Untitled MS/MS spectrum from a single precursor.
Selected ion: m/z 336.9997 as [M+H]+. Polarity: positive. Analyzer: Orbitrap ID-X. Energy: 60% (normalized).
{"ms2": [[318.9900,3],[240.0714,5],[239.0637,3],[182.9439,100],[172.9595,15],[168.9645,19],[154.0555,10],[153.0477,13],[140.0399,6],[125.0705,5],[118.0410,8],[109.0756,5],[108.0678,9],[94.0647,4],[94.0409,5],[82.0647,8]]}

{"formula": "C14H13BrN2OS", "groups": "ketone; thioether; benzene ring; pyrimidine; aryl bromide", "smiles": "c1cc(Br)ccc1C(=O)CSc1nc(C)cc(C)n1"}
